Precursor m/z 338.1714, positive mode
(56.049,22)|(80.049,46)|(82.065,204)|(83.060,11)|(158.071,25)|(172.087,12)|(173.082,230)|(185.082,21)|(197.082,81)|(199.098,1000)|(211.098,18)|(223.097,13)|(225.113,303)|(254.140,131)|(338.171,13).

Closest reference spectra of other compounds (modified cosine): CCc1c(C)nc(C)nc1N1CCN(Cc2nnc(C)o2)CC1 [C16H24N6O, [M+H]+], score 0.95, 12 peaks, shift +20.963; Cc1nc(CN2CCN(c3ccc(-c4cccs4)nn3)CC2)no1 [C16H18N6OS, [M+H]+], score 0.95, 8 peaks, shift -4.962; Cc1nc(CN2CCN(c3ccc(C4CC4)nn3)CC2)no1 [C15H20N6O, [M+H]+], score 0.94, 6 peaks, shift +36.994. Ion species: [M+H]+. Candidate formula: C17H19N7O. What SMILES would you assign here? Cc1noc(CN2CCN(c3ccc(-c4ccccn4)nn3)CC2)n1. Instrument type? Orbitrap ID-X. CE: NCE 45.
